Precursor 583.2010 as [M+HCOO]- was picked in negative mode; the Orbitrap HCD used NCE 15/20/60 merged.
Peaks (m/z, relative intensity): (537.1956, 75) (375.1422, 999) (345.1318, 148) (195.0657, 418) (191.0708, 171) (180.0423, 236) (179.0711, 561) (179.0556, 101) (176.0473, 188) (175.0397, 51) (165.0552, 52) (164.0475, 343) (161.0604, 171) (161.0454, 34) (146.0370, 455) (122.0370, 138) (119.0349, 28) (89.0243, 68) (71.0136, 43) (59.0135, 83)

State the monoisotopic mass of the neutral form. 538.2050
Formula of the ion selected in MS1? C27H35O14-
Product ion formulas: 375.1422 C20H23O7-; 179.0711 C10H11O3-; 146.0370 C9H6O2-
What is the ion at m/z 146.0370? C9H6O2-
What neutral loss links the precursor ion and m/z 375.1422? C7H12O7
Formula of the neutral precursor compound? C26H34O12
Determine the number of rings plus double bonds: 10
Ontology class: Lignans, neolignans and related compounds / Lignan glycosides
Compound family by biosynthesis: Shikimates and Phenylpropanoids > Lignans > Furanoid lignans
Can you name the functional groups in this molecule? phenol, alcohol, methoxy, glycoside, benzene ring
Proposed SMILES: COc1cc(CC2(O)COC(c3ccc(OC4OC(CO)C(O)C(O)C4O)c(OC)c3)C2CO)ccc1O
Identity: Olivil 4'-O-beta-D-glucopyranoside
Reported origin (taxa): Eucommia ulmoides, Cerbera manghas
